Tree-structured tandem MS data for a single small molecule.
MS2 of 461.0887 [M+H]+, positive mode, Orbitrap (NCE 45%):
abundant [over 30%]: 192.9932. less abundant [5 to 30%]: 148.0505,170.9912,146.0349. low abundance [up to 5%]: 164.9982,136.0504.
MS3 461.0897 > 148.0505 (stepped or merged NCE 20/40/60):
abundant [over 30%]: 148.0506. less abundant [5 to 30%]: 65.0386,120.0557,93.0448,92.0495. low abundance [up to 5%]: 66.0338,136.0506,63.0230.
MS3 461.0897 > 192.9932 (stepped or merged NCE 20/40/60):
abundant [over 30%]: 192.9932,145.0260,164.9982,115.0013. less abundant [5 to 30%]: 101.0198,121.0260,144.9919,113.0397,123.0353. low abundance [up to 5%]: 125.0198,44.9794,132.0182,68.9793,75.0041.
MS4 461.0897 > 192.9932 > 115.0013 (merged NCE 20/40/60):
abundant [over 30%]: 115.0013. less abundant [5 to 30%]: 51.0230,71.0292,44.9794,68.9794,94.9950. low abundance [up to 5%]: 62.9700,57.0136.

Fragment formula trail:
C21H16F3N4O3S+ -(C14H10F3NO2S)-> C7H6N3O+
C21H16F3N4O3S+ -(C14H12N4O2)-> C7H4F3OS+
formula: C21H15F3N4O3S
class: Trifluoromethylbenzenes
smiles: c1cc(CNC(=O)c2cnc3[nH]ncc3c2)ccc1S(=O)(=O)c1cccc(C(F)(F)F)c1
